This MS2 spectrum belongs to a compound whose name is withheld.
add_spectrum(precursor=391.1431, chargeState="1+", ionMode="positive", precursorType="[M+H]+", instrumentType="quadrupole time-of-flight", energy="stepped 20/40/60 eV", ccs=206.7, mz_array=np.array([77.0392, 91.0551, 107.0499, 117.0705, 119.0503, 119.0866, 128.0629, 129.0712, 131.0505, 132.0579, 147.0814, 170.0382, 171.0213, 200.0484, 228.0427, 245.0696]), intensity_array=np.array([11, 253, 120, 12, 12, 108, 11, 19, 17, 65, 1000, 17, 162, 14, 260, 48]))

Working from [M+H]+: M = 391.1431 - 1.0073 = 390.1358 Da.
Accurate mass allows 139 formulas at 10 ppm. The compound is C20H23ClN2O4 (+3.0 ppm, 10 rings plus double bonds).
What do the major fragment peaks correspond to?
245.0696 C10H14ClN2O3+, loss of C10H10O
228.0427 C10H11ClNO3+, loss of C10H13NO
171.0213 C8H8ClO2+, loss of C12H16N2O2
147.0814 C10H11O+, loss of C10H13ClN2O3
119.0866 C9H11+, loss of C11H13ClN2O4
107.0499 C7H7O+, loss of C13H17ClN2O3; hydroxybenzyl
91.0551 C7H7+, loss of C13H17ClN2O4; benzyl/tropylium
Substructure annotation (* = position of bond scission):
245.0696 *NCc1cc(Cl)c(OCC(N)=O)c(OC)c1
228.0427 *Cc1cc(Cl)c(OCC(N)=O)c(OC)c1
147.0814 *C1CCCOc2ccccc21
107.0499 *COc1ccccc1*
The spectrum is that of 2-(2-chloro-6-methoxy-4-{[(2,3,4,5-tetrahydro-1-benzoxepin-5-yl)amino]methyl}phenoxy)acetamide, C20H23ClN2O4, SMILES COc1cc(CNC2CCCOc3ccccc32)cc(Cl)c1OCC(N)=O.
